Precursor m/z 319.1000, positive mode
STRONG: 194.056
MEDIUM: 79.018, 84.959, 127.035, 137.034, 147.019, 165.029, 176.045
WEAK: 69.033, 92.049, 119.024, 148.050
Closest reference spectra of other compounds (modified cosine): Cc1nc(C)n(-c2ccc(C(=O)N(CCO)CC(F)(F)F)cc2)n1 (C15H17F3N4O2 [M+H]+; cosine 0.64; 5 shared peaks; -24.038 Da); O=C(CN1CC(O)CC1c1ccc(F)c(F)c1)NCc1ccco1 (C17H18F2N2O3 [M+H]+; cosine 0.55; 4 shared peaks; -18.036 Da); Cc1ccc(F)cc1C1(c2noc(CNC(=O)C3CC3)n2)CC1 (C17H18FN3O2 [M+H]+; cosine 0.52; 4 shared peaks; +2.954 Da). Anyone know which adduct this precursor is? [M+H]+. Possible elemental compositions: C15H12F2N4O2 (-0.3 ppm), C9H18Cl2F2N6 (-3.4 ppm), C8H9F3N10O (+4.5 ppm); 37 CHNOPSFCl formulas within 5 ppm. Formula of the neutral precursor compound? C15H12F2N4O2. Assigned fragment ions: 176.045 C8H6N3O2+, 147.019 C7H3N2O2+, 127.035 C7H5F2+. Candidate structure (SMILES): COc1ccc2nc(C(=O)NCc3cc(F)ccc3F)cn2n1. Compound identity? N-[(2,5-DIFLUOROPHENYL)METHYL]-6-METHOXYIMIDAZO[1,2-B]PYRIDAZINE-2-CARBOXAMIDE. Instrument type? Orbitrap ID-X. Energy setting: NCE 60%.
